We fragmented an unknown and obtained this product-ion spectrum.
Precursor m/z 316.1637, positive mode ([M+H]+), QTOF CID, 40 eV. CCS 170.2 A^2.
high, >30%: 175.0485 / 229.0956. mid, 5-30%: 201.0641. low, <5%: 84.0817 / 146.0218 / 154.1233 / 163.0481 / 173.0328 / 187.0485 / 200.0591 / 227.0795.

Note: [M+H]+ assumed; M = 316.1637 - 1.0073 = 315.1564 Da.
formula_candidates=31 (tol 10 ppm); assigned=C15H20F3N3O; error=+1.8 ppm; rdbe=6
Product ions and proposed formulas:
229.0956 C11H12F3N2+, loss of C4H9NO
201.0641 C9H8F3N2+, loss of C6H13NO
175.0485 C7H6F3N2+, loss of C8H15NO
Assign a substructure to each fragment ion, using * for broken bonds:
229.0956 *C1CCCN(c2cc(C(F)(F)F)ccn2)C1
We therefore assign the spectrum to CCCC(=O)NC1CCCN(c2cc(C(F)(F)F)ccn2)C1, a compound of formula C15H20F3N3O.
